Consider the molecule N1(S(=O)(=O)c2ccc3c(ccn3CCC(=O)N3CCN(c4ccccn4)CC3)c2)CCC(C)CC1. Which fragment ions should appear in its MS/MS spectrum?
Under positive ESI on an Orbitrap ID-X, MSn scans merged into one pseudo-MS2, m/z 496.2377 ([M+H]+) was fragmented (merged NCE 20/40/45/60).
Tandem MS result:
Abundant (over 30%):
496.2369 [C26H34N5O3S+] / 158.0711 [C9H8N3+] / 96.0443 [C5H6NO+] / 78.0338 [C5H4N+]
Less abundant (5 to 30%):
397.1326 [C20H21N4O3S+] / 333.1707 [C20H21N4O+] / 180.0807 / 161.0946 [C9H11N3+] / 152.0619 / 98.0962 [C6H12N+] / 51.0229 [C4H3+]
Low abundance (up to 5%):
379.1221 [C20H19N4O2S+] / 160.0867 [C9H10N3+] / 131.0602 [C8H7N2+] / 119.0601 [C7H7N2+] / 56.0494 [C3H6N+]
